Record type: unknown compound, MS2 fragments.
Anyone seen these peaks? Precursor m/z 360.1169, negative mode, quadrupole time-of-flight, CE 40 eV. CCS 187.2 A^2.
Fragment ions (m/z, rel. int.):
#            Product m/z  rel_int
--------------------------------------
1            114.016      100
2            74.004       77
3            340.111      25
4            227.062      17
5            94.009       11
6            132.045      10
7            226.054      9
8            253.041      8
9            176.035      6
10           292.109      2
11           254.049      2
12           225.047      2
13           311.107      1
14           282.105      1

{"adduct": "[M-H]-", "neutral_mass": "361.1238", "precursor_ion": "C18H16F2N3O3-", "fragments": "340.111 C18H15FN3O3-, 114.016 C5H2F2N-, 74.004 C5N-", "neutral_losses": "FH (hydrogen fluoride) to 340.111", "formula": "C18H17F2N3O3", "rdbe": "11", "groups": "amide, benzene ring, pyridine, morpholine, aryl fluoride", "smiles": "Cc1ccc(NC(=O)c2ncc(F)cc2F)cc1C(=O)N1CCOCC1"}
